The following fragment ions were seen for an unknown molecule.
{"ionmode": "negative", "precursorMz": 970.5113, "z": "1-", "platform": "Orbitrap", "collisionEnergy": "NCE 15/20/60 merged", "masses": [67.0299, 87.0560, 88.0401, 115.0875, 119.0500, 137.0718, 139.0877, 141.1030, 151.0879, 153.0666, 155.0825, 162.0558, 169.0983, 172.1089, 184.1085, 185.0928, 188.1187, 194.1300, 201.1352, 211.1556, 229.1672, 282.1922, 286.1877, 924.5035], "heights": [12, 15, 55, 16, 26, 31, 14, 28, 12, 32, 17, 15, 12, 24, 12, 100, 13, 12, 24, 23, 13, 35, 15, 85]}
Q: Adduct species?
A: [M+HCOO]-
Q: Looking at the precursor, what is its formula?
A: C44H68N13O12-
Q: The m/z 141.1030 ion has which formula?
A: C7H13N2O-
Q: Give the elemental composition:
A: C43H67N13O10
Q: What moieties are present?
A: carboxylic acid, amide, phenol, secondary amine, guanidine, benzene ring, pyrrolidine
Q: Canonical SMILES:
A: CCC(C)C(NC(=O)C(Cc1ccc(O)cc1)NC(=O)C(NC(=O)C(CCCN=C(N)N)NC(=O)CNC)C(C)C)C(=O)NC(Cc1cnc[nH]1)C(=O)N1CCCC1C(=O)NC(C)C(=O)O
